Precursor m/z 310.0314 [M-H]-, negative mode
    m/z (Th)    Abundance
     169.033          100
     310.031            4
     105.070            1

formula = C14H14ClNO3S
fragments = 169.033 C8H9O2S-
smiles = c1(NS(=O)(=O)c2ccc(C)c(C)c2)c(O)cccc1Cl
name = N-(2-chloro-6-hydroxyphenyl)-3,4-dimethylbenzene-1-sulfonamide
instrument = Bruker timsTOF Pro 2
collision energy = 20 eV
ccs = 174.7
